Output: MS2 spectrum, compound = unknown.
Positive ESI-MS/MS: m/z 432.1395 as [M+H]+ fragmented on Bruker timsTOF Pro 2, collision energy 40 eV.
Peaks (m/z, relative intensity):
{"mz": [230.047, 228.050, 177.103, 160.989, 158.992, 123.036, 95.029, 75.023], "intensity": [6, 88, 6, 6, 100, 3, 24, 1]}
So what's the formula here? C21H22FN3O4S. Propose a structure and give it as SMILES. O=C(Nc1cccc(N2CCCC2=O)c1)C1CCCN1S(=O)(=O)c1ccc(F)cc1.
